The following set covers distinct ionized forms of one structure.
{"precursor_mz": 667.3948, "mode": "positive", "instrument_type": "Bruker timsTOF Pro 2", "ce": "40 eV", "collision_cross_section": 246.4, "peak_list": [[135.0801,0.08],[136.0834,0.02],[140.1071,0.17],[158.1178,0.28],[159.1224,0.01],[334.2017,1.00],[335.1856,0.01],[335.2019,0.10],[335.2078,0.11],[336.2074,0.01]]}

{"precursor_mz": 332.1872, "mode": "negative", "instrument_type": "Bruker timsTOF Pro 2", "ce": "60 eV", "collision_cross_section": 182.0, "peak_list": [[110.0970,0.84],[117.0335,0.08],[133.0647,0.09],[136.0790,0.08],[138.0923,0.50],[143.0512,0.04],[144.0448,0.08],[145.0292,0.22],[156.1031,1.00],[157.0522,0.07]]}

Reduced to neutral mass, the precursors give 333.1938 from 667.3948 as [2M+H]+; 333.1945 from 332.1872 as [M-H]-.
FORMULA: C19H27NO4
FRAGMENTS: from the [M-H]- precursor, 156.1031 C8H14NO2-, 138.0923 C8H12NO-, 133.0647 C9H9O-, 117.0335 C8H5O-, 110.0970 C7H12N-
SMILES: COc1ccccc1C(C)CC(=O)N1CCCCC1CCC(=O)O
NAME: 3-{1-[3-(2-methoxyphenyl)butanoyl]piperidin-2-yl}propanoic acid
